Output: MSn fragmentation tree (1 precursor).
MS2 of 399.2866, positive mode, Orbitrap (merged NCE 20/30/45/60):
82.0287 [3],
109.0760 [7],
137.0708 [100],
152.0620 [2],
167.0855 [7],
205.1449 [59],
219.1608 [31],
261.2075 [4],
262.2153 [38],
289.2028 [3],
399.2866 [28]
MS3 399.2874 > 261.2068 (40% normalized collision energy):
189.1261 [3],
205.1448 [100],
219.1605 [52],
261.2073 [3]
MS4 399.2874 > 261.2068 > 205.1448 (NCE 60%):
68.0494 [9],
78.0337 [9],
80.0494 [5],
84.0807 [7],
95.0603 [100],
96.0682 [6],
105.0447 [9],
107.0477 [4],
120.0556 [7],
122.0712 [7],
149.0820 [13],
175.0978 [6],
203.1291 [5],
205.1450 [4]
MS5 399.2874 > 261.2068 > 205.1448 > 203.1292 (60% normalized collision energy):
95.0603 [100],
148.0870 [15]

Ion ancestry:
C22H35N6O+ -(C7H10N2O)-> C15H25N4+ -(C4H8)-> C11H17N4+ -(H2)-> C11H15N4+
Adduct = [M+H]+
Formula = C22H34N6O
Smiles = CCc1nn(C)cc1C(=O)N(Cc1cc(C)nc(N2CCCCC2)n1)CC(C)C
